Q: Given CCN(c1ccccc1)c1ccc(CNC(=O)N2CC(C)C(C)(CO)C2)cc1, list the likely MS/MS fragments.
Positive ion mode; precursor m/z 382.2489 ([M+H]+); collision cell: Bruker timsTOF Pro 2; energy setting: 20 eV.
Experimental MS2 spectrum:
Large (> 30 %) at m/z 210.128.
Medium (5–30 %) at m/z 156.102, 198.128, 253.134, 382.249.
Small (≤ 5 %) at m/z 130.123.
CCS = 206.1
